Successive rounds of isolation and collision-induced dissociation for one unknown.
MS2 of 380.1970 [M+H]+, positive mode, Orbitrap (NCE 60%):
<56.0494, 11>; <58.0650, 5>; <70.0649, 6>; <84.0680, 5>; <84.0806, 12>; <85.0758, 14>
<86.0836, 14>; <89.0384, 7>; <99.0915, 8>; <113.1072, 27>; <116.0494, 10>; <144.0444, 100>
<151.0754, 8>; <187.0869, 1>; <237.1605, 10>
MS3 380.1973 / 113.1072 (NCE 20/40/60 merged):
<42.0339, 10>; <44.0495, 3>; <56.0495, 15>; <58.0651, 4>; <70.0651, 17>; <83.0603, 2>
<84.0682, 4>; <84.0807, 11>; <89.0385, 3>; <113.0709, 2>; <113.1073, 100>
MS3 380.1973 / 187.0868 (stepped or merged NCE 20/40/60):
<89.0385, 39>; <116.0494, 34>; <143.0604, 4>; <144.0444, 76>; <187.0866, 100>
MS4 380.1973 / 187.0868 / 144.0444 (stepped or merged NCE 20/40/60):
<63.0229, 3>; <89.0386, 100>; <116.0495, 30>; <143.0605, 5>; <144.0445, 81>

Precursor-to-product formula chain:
C22H26N3O3+, minus C16H13NO3 gives C6H13N2+
C22H26N3O3+, minus C11H15NO2 gives C11H11N2O+, minus C2H5N gives C9H6NO+
Provide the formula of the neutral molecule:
C22H25N3O3
Tentative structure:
COc1ccc(OCCN2CCN(C(=O)c3cc4ccccc4[nH]3)CC2)cc1
